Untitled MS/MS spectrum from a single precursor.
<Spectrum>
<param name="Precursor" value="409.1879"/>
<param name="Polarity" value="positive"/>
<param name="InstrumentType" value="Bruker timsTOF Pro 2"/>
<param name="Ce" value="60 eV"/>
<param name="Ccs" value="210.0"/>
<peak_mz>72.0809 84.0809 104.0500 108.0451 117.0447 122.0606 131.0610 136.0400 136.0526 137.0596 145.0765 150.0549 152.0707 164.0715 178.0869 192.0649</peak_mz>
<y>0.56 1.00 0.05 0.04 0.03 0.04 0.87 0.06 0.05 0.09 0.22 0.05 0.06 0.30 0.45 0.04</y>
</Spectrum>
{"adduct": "[M+H]+", "neutral_mass": "408.1798", "precursor_ion": "C22H25N4O4+", "formula": "C22H24N4O4", "smiles": "CCN(CC(=O)Nc1ccc2c(c1)OCCO2)C(C)C(=O)Nc1ccc(C#N)cc1"}
